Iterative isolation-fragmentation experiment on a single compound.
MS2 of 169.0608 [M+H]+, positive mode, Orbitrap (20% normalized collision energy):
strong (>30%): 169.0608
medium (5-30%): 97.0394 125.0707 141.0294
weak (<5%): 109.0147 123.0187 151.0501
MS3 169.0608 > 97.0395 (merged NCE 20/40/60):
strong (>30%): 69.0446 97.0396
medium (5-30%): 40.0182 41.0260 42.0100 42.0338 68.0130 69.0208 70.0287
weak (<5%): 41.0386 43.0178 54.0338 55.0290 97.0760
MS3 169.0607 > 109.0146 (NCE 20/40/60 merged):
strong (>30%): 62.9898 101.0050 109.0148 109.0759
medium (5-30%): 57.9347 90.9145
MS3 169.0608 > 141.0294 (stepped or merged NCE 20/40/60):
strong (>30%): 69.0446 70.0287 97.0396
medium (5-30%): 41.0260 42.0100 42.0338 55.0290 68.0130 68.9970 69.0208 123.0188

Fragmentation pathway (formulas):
C7H9N2O3+ -(C3H4O2)-> C4H5N2O+
C7H9N2O3+ -(C2H4)-> C5H5N2O3+
formula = C7H8N2O3
smiles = O=C(O)c1cnn2c1OCCC2
name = 6,7-DIHYDRO-5H-PYRAZOLO[5,1-B][1,3]OXAZINE-3-CARBOXYLIC ACID
